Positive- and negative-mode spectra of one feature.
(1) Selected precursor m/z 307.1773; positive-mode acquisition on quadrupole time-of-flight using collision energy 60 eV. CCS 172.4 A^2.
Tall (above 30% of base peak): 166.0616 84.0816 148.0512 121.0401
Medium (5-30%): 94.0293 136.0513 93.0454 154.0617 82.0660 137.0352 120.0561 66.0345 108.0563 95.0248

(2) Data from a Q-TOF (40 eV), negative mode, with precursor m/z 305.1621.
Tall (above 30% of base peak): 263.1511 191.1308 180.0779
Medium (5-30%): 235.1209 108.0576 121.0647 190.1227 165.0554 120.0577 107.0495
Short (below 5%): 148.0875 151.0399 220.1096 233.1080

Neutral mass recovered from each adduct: 306.1700 from 307.1773 as [M+H]+, 306.1694 from 305.1621 as [M-H]-.
1. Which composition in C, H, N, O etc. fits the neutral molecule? C15H22N4O3
2. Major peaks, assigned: from the [M-H]- precursor, 263.1511 C13H19N4O2-; 235.1209 C11H15N4O2-; 191.1308 C10H15N4-; 180.0779 C8H10N3O2-; 108.0576 C5H6N3-
3. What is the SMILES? CCOC(=O)c1cnc(NCC2CCN(C(C)=O)C2)nc1C
